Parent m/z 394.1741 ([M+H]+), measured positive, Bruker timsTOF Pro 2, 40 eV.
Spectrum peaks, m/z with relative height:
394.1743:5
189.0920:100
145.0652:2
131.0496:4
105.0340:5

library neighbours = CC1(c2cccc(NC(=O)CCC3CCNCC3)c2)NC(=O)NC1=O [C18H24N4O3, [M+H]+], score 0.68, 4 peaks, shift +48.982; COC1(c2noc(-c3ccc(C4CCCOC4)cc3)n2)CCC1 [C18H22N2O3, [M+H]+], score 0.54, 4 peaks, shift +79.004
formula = C20H22F3N3O2
fragments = 189.0920 C12H13O2+, 131.0496 C9H7O+, 105.0340 C7H5O+
name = 2-methyl-4-[4-(oxan-3-yl)benzoyl]-7-(trifluoromethyl)-4H,5H,6H,7H-pyrazolo[1,5-a]pyrimidine
smiles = Cc1cc2n(n1)C(C(F)(F)F)CCN2C(=O)c1ccc(C2CCCOC2)cc1
